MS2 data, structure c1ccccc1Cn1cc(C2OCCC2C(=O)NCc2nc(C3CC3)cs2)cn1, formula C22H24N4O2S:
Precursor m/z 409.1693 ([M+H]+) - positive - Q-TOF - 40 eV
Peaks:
mz_array: [138.0376, 91.0542, 97.0284, 181.0434, 255.1129, 140.0339, 98.0182, 229.1343, 155.0640, 171.0921, 111.0262, 185.0708]
intensity_array: [100.0, 61.8, 37.6, 26.4, 8.1, 5.3, 4.0, 3.9, 3.7, 3.3, 2.8, 2.4]
